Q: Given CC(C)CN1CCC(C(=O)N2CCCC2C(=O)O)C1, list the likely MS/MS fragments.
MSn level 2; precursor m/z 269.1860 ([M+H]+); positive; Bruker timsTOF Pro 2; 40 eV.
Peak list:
ions:
- [68.0494, 5]
- [69.0334, 9]
- [70.0650, 53]
- [80.0492, 2]
- [84.0804, 9]
- [86.0959, 5]
- [98.0603, 22]
- [114.0549, 4]
- [116.0710, 20]
- [126.1283, 12]
- [128.0704, 3]
- [139.1001, 5]
- [154.1231, 100]
- [172.1338, 5]
- [184.0972, 7]
- [269.1856, 7]
CCS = 162.1
